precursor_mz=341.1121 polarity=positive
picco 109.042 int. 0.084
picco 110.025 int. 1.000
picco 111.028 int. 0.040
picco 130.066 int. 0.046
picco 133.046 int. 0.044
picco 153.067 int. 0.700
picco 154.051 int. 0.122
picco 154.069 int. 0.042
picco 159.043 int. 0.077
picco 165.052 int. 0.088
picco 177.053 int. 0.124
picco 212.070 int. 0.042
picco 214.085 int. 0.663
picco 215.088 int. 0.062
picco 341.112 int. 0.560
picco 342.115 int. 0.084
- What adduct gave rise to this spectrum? [M+H]+
- What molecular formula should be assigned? C16H15F3N2O3
- Calculated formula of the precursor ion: C16H16F3N2O3+
- Which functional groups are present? amide; benzene ring; morpholine; trifluoromethyl
- Canonical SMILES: Cc1ocnc1C(=O)N1CCOC(c2ccc(C(F)(F)F)cc2)C1
- MS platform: Bruker timsTOF Pro 2
- CE: 20/40/60 eV combined
